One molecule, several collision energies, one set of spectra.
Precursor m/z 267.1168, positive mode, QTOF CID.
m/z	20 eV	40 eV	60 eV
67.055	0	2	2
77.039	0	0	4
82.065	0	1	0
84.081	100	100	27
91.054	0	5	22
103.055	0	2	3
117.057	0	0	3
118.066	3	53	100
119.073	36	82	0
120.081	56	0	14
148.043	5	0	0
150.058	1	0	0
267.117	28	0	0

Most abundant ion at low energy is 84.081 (C5H10N+); at high energy it is 118.066 (C8H8N+).
Ion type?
[M+H]+
MolecularFormula:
C13H18N2O2S
Molecular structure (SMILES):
O=S(=O)(C1CCCNC1)N1CCc2ccccc21
